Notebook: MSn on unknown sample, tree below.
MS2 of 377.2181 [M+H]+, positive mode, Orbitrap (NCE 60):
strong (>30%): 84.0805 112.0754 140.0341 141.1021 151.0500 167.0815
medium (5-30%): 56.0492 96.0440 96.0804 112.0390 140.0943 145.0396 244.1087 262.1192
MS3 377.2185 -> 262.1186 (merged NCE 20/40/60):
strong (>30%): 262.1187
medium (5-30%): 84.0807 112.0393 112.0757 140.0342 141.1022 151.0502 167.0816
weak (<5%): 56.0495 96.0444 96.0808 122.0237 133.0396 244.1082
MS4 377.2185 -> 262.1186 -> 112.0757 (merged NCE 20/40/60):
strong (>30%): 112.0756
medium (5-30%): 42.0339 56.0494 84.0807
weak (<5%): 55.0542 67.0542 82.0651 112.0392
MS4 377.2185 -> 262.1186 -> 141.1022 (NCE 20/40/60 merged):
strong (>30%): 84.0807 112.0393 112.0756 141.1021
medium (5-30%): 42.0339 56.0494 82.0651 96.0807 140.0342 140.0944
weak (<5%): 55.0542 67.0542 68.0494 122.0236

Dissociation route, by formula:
C19H29N4O4+ -(C6H13NO)-> C13H16N3O3+ -(C7H6N2O2)-> C6H10NO+
C19H29N4O4+ -(C6H13NO)-> C13H16N3O3+ -(C6H3NO2)-> C7H13N2O+
FORMULA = C19H28N4O4
SMILES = CC1CN(CC2CCCN2C(=O)CNC(=O)c2ncccc2O)CC(C)O1
